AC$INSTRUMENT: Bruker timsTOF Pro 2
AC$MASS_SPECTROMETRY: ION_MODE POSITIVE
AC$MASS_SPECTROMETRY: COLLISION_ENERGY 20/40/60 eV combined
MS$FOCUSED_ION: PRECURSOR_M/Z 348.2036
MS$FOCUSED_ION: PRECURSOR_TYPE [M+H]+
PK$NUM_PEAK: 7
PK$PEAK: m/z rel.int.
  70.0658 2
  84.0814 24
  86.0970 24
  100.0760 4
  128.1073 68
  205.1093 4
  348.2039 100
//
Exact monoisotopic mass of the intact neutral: 347.1957
Ion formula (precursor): C17H26N5O3+
Give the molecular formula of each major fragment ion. 128.1073 C7H14NO+; 86.0970 C5H12N+; 84.0814 C5H10N+
Suggest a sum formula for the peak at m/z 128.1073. C7H14NO+
From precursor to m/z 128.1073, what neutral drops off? C10H12N4O2
Candidate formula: C17H25N5O3
What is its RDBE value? 8
Substructure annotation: amide, tertiary amine, nitrile, piperazine
Translate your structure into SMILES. Cc1nc(C#N)c(N2CCN(C(=O)CN3CCCOC(C)C3)CC2)o1
